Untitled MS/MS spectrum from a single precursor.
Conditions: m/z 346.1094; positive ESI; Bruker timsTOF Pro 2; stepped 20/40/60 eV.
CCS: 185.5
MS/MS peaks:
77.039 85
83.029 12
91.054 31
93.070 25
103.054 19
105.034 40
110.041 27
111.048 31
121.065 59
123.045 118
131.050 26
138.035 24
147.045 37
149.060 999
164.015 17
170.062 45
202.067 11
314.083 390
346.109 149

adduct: [M+H]+
formula: C18H16FNO5
smiles: COC(=O)c1cc(NC(=O)Cc2ccc3c(c2)OCCO3)ccc1F
